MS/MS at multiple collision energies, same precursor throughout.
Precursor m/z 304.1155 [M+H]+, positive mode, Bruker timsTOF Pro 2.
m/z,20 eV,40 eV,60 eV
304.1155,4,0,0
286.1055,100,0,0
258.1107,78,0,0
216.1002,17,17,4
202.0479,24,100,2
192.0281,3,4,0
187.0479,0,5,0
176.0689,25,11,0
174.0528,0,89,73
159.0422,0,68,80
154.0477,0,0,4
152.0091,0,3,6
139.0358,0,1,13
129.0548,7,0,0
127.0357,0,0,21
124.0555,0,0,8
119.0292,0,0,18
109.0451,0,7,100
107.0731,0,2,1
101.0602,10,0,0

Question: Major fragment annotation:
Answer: 286.1055 C14H15F3NO2+; 258.1107 C13H15F3NO+; 216.1002 C11H13F3N+; 202.0479 C9H7F3NO+; 176.0689 C8H9F3N+; 174.0528 C8H7F3N+; 159.0422 C8H6F3+; 139.0358 C8H5F2+
Question: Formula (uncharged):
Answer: C14H16F3NO3
Question: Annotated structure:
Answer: Cc1ccc(C(F)(F)F)cc1NC(=O)CC(C)(C)C(=O)O
